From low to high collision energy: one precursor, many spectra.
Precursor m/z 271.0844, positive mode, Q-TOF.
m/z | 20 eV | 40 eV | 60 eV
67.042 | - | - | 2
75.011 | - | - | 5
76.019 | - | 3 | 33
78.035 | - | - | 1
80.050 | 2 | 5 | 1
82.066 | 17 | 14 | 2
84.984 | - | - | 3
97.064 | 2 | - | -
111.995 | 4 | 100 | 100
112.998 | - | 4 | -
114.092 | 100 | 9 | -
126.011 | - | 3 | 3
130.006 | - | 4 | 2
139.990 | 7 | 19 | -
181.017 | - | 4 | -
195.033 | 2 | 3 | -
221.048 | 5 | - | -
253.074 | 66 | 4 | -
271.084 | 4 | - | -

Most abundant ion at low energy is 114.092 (C6H12NO+); at high energy it is 111.995 (C5H3ClN+).
What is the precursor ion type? [M+H]+
Peak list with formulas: 253.074 C12H14ClN2O2+, 139.990 C6H3ClNO+, 114.092 C6H12NO+, 111.995 C5H3ClN+, 82.066 C5H8N+, 76.019 C5H2N+
Elemental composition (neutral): C12H15ClN2O3
Propose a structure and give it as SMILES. COC1CC(CO)N(C(=O)c2ccc(Cl)cn2)C1
